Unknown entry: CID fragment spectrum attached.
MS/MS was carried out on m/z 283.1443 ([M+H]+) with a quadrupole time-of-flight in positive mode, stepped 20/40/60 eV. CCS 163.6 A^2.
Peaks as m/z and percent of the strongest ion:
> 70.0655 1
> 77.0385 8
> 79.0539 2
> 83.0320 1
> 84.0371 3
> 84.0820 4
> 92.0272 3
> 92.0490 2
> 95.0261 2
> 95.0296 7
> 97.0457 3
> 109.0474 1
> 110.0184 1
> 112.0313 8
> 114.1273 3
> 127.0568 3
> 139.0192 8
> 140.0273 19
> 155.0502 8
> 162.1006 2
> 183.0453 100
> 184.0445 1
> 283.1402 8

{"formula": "C14H19FN2O3", "smiles": "O(C)c1cc(F)c(C(=O)N2CCC(N)CC2)cc1OC"}
